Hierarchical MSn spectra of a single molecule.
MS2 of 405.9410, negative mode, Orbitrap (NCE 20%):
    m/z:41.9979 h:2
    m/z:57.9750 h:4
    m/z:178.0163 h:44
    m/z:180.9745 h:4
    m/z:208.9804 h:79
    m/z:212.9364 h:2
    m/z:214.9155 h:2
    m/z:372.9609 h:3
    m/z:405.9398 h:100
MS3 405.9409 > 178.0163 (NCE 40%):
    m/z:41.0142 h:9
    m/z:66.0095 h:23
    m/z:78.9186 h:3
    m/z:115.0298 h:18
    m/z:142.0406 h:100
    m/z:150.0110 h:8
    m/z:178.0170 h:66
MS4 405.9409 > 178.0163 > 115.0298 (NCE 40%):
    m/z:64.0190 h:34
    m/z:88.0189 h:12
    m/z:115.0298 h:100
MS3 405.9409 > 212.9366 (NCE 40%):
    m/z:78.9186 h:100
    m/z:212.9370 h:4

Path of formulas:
C16H10BrClN3OS- -(C8H5BrOS)-> C8H5ClN3-
C16H10BrClN3OS- -(C8H4ClN3O)-> C8H6BrS-
Ion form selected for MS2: [M-H]-. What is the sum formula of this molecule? C16H11BrClN3OS. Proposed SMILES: c1(Br)ccc(C(=O)CSc2n[nH]c(-c3ccccc3Cl)n2)cc1.
